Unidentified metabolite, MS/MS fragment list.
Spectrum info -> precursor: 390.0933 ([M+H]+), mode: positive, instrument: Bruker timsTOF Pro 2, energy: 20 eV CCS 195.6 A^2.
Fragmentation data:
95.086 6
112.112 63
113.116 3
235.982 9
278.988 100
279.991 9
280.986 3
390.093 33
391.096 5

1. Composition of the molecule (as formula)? C17H20BrN5O
2. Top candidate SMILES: c1(Br)ccc(-c2n[nH]c(CNC(=O)N3CC(CC4CC4)C3)n2)cc1
